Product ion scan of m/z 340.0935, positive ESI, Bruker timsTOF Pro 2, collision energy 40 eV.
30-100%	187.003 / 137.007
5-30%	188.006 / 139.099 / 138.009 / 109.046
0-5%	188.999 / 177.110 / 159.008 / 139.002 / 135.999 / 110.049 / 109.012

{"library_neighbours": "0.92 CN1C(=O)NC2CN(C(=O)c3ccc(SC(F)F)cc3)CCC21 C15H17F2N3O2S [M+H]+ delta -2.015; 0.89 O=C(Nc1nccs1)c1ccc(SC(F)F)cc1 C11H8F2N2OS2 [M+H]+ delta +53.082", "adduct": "[M+H]+", "formula": "C15H15F2N3O2S", "fragments": "187.003 C8H5F2OS+, 159.008 C7H5F2S+", "smiles": "Cc1noc(C2CCN(C(=O)c3ccc(SC(F)F)cc3)C2)n1"}
